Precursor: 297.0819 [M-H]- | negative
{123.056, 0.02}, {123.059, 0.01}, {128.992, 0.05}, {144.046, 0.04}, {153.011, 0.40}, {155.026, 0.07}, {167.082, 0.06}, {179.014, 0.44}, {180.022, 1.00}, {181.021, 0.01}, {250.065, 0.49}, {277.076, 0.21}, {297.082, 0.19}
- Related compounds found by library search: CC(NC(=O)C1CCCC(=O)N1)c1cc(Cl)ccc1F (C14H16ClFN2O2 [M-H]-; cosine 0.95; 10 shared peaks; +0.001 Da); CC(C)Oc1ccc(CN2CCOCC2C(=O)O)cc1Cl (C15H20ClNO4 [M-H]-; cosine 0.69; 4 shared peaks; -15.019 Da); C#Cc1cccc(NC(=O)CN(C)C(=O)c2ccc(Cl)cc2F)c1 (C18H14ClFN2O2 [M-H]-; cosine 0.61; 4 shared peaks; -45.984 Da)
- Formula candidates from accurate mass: C15H20ClO2P (+0.8 ppm), C11H17ClF2N2O3 (-1.3 ppm), C14H16ClFN2O2 (+2.5 ppm), C10H9F3N8 (-3.5 ppm), C17H15ClN2O (+6.3 ppm); 44 CHNOPSFCl formulas within 10 ppm
- Formula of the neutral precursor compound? C14H16ClFN2O2
- Identify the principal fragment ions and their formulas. 277.076 C14H14ClN2O2-, 250.065 C13H13ClNO2-, 180.022 C9H7ClNO-, 167.082 C8H11N2O2-, 128.992 C6H3ClF-
- Double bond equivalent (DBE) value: 7
- Structure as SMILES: CC(NC(=O)C1CCCC(=O)N1)c1cccc(Cl)c1F
- Instrument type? Bruker timsTOF Pro 2
- Collision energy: 20 eV
- CCS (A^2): 170.6
